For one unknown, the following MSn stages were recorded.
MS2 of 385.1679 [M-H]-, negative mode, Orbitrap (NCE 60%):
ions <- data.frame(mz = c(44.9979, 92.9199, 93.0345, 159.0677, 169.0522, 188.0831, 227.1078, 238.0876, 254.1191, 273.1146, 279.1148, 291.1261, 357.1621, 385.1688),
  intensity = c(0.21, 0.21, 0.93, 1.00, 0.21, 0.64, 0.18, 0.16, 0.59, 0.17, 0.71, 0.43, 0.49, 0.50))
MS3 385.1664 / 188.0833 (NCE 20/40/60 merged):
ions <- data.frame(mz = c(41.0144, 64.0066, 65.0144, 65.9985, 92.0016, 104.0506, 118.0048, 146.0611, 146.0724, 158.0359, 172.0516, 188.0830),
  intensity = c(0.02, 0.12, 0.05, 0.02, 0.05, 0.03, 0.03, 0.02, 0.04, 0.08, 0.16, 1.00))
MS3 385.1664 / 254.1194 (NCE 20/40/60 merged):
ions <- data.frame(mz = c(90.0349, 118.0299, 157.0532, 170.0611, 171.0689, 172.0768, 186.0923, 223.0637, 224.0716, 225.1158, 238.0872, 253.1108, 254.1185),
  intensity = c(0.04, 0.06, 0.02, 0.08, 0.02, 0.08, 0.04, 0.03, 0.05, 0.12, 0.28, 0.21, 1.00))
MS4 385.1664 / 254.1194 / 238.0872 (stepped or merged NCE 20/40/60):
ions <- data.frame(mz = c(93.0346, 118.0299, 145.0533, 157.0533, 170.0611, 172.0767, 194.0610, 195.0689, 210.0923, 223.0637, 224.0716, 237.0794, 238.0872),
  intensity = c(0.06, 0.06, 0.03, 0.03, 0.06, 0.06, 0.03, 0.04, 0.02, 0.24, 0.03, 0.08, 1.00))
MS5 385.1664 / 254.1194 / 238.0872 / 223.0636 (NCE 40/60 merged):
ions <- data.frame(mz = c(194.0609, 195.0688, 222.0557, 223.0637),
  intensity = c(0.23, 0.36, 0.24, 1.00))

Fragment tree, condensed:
C23H21N4O2-, minus C13H11NO gives C10H10N3O-
formula	C23H22N4O2
smiles	CC1(C)CC(=O)C2=C(C1)Nc1nc(-c3ccccc3)nn1C2c1cccc(O)c1
